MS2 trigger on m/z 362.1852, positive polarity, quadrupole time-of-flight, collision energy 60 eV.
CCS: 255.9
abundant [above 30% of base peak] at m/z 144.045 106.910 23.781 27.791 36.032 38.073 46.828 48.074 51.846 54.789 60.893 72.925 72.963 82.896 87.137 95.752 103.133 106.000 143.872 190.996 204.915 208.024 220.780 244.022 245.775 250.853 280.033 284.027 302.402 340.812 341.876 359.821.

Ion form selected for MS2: [M+H]+
Which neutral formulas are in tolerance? C17H24ClN7 (-0.7 ppm), C22H23N3O2 (-3.1 ppm), C16H25F2N3O4 (-9.4 ppm); 54 CHNOPSFCl formulas within 10 ppm
Empirical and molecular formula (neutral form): C22H23N3O2
Product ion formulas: 144.045 C9H6NO+
2D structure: CC(C)(C)N1CCN(C(=O)c2cc3ccccc3c(=O)[nH]2)c2ccccc21
